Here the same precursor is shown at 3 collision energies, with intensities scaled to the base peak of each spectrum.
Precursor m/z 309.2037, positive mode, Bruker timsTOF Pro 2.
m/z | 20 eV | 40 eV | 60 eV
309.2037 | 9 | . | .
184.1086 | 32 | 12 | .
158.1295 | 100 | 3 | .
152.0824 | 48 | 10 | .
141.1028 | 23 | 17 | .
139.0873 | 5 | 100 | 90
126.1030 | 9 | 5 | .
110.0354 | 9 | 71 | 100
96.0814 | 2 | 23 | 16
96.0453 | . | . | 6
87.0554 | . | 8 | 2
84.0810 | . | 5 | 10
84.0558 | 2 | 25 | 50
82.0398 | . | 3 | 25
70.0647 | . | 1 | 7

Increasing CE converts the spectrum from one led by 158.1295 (C7H16N3O+) to one led by 110.0354 (C4H4N3O+).
{"adduct": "[M+H]+", "fragments": "184.1086 C8H14N3O2+; 158.1295 C7H16N3O+; 152.0824 C7H10N3O+; 141.1028 C7H13N2O+; 139.0873 C7H11N2O+; 110.0354 C4H4N3O+; 96.0814 C6H10N+; 84.0558 C3H6N3+", "formula": "C14H24N6O2", "smiles": "CC(C)n1nccc1NC(=O)NC1CCN(CC(N)=O)CC1"}
